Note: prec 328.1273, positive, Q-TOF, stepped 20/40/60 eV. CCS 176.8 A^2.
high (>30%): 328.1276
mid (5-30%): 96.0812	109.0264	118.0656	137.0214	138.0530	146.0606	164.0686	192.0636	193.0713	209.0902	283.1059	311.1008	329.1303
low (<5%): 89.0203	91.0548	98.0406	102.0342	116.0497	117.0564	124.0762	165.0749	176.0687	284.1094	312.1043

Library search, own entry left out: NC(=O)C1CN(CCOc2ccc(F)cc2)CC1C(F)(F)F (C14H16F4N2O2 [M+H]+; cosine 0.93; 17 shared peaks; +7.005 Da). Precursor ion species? [M+H]+. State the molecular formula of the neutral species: C15H16F3N3O2. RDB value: 8. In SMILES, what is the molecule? N#Cc1cccc(OCCN2CC(C(N)=O)C(C(F)(F)F)C2)c1. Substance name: (3S,4S)-1-[2-(3-cyanophenoxy)ethyl]-4-(trifluoromethyl)pyrrolidine-3-carboxamide.
